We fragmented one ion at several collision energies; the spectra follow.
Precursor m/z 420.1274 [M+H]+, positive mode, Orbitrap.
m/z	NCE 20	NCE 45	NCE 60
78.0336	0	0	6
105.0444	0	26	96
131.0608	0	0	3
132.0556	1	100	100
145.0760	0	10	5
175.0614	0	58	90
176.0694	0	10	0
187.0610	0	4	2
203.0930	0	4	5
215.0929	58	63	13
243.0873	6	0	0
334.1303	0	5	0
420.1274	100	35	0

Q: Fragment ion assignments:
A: 215.0929 C11H11N4O+; 175.0614 C8H7N4O+
Q: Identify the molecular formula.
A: C19H16F3N5O3
Q: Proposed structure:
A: O=C(Cn1nc(-c2cccnc2)n(C2CC2)c1=O)Nc1ccc(OC(F)(F)F)cc1
